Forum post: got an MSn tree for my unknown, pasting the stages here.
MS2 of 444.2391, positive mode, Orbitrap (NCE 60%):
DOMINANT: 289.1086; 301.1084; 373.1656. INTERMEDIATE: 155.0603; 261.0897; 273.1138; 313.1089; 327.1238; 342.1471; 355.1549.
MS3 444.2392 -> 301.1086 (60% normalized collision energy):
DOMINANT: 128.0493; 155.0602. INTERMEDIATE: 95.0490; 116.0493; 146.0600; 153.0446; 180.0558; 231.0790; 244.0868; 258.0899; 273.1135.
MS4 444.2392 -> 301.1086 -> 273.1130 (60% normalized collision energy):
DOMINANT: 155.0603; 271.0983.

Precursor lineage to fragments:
C26H30N5O2+ -(C8H17NO)-> C18H13N4O+ -(CO)-> C17H13N4+
Q: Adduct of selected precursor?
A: [M+H]+
Q: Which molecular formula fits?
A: C26H29N5O2
Q: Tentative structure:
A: CC1(COc2ccc3c(c2)ncn3-c2ccc3cccc(N4CCC(N)CC4)c3n2)COC1
Q: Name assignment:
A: Crenolanib
